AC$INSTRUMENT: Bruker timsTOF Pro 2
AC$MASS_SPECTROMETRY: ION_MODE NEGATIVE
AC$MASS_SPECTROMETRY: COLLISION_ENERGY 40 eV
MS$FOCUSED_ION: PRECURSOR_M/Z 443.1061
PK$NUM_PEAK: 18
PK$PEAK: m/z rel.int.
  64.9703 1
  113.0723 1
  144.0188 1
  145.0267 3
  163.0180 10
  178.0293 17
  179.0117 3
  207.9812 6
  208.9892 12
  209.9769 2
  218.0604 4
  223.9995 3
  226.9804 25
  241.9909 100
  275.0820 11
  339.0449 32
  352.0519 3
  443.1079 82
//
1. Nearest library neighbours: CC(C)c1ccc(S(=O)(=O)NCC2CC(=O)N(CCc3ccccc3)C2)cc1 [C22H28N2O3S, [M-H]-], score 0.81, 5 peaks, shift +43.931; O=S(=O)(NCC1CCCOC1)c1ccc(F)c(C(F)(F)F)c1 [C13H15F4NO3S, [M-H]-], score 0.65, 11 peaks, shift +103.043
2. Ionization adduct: [M-H]-
3. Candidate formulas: C20H20F4N2O3S (+0.7 ppm), C10H27ClFN6O6PS (+2.4 ppm), C14H25N2O12P (-2.6 ppm), C11H19F6N6O4P (+5.4 ppm), C22H27Cl2FO2S (+9.2 ppm); 321 CHNOPSFCl formulas within 10 ppm
4. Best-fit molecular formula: C20H20F4N2O3S
5. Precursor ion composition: C20H19F4N2O3S-
6. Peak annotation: 241.9909 C7H4F4NO2S-; 208.9892 C7H4F3O2S-; 207.9812 C7H3F3O2S-; 163.0180 C7H3F4-; 145.0267 C7H4F3-
7. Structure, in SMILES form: O=C1CC(CNS(=O)(=O)c2ccc(F)c(C(F)(F)F)c2)CN1CCc1ccccc1
